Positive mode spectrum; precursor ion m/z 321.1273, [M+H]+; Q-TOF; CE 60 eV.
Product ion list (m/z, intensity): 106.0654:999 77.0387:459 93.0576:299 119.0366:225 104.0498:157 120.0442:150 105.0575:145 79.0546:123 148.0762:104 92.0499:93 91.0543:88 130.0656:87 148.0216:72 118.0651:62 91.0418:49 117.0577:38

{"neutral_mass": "320.1195", "precursor_ion": "C16H21N2O3S+", "fragments": "106.0654 C7H8N+; 93.0576 C6H7N+; 77.0387 C6H5+", "diagnostic_ions": "77.0387 = phenyl", "formula": "C16H20N2O3S", "rdbe": "8", "groups": "amide, nitrile, benzene ring", "smiles": "N#CCCN(C(=O)CS(=O)(=O)C1CCCC1)c1ccccc1"}
